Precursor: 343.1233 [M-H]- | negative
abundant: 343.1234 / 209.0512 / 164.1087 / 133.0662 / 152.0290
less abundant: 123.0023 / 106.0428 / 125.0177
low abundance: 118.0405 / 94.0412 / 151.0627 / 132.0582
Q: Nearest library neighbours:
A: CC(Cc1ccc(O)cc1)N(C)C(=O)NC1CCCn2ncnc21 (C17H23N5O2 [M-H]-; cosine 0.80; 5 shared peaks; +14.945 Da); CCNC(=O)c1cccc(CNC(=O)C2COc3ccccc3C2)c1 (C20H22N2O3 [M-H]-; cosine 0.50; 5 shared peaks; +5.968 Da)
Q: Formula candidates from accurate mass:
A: C17H20N4O2S (-0.4 ppm), C10H17FN10OS (+4.1 ppm), C13H21F4N2O2P (+8.4 ppm), C12H17F5N4O2 (+9.9 ppm); 69 CHNOPSFCl formulas within 10 ppm
Q: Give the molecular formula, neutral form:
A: C17H20N4O2S
Q: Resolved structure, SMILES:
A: CC(Cc1ccc(O)cc1)N(C)C(=O)NCc1cn2ccsc2n1
Q: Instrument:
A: Bruker timsTOF Pro 2
Q: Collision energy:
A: 20/40/60 eV combined
Q: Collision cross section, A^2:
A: 180.3
